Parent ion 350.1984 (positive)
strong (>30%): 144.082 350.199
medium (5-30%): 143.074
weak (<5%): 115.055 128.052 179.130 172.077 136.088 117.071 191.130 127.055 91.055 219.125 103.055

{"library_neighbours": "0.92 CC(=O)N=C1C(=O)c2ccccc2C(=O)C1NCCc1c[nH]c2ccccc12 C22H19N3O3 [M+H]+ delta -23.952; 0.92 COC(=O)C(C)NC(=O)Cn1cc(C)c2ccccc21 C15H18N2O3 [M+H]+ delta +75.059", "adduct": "[M+H]+", "formula": "C20H23N5O", "precursor_ion": "C20H24N5O+", "groups": "amide; benzene ring; indole", "smiles": "Cc1cn(CC(=O)N2CCCN(c3cccnn3)CC2)c2ccccc12", "instrument": "Bruker timsTOF Pro 2", "collision_energy": "stepped 20/40/60 eV", "ccs": "172.8"}
